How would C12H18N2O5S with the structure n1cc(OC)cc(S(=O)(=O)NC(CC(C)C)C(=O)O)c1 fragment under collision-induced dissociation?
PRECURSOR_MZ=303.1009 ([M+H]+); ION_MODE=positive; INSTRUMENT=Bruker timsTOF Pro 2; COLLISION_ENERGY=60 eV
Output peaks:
189.033:4[C6H9N2O3S+] 149.072:2 109.053:100[C6H7NO+] 108.045:7[C6H6NO+] 95.038:2[C5H5NO+] 93.022:3[C5H3NO+] 80.051:13[C5H6N+] 79.043:8[C5H5N+] 78.035:4[C5H4N+]
Collision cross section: 170.8
